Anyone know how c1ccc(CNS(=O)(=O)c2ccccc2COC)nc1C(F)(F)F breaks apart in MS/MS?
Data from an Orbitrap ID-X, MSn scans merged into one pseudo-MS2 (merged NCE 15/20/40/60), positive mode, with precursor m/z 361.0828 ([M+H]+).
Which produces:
S [above 30% of base peak]	65.0385, 91.0541 [C7H7+], 178.0474, 185.0267 [C8H9O3S+], 329.0566 [C14H12F3N2O2S+]
M [5-30%]	109.0105 [C6H5S+], 109.0647 [C7H9O+], 137.0055 [C7H5OS+]
